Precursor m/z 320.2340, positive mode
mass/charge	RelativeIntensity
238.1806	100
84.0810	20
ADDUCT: [M+H]+
CANDIDATE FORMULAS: C18H29N3O2 (+2.3 ppm), C17H34ClNO2 (-3.4 ppm), C15H33N3O2S (-8.2 ppm); 10 CHNOPSFCl formulas within 10 ppm
FORMULA: C18H29N3O2
NAME: 1-{2-[(2-methyl-1H-imidazol-1-yl)methyl]pyrrolidin-1-yl}-4-(oxan-4-yl)butan-1-one
SMILES: Cc1nccn1CC1CCCN1C(=O)CCCC1CCOCC1
INSTRUMENT: Bruker timsTOF Pro 2
COLLISION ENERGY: 40 eV
CCS: 169.1
